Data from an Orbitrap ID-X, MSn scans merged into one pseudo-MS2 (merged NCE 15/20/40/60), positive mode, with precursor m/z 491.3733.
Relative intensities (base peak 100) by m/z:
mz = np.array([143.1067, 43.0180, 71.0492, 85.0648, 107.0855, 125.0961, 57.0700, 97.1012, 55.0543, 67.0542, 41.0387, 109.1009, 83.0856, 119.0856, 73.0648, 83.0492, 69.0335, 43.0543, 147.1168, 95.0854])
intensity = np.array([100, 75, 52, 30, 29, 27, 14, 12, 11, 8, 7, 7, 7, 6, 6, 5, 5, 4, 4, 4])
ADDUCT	[M+H]+
FORMULA	C30H50O5
NAME	Cycloastragenol
SMILES	CC(C)(O)C1CCC(C)(C2C(O)CC3(C)C4CC(O)C5C(C)(C)C(O)CCC56CC46CCC23C)O1
REPORTED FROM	Astragalus dissectus, Astragalus mongholicus, Astragalus membranaceus, Astragalus pterocephalus and 17 more
